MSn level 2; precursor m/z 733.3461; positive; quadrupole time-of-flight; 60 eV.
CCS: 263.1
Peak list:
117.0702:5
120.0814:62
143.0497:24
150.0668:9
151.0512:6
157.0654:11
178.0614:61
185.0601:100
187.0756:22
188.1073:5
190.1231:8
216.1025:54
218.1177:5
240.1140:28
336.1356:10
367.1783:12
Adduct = [2M+H]+
Formula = C20H22N4O3
Fragments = 240.1140 C14H14N3O+; 216.1025 C13H14NO2+; 185.0601 C12H9O2+; 178.0614 C8H8N3O2+; 120.0814 C8H10N+
Smiles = CN1C(=O)CCC(C(=O)N2CCc3nc[nH]c(=O)c3C2)C1c1ccccc1
